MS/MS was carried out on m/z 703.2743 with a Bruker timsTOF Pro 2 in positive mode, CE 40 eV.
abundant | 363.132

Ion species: [2M+Na]+. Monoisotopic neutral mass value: 340.1423. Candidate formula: C19H20N2O4.
